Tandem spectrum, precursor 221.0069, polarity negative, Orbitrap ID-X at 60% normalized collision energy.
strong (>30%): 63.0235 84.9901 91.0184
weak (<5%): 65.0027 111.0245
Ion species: [M-H]-
What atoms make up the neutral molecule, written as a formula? C8H5F3O4
Structure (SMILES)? O=C(O)c1cc(O)cc(OC(F)(F)F)c1
Record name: 3-hydroxy-5-(trifluoromethoxy)benzoic acid
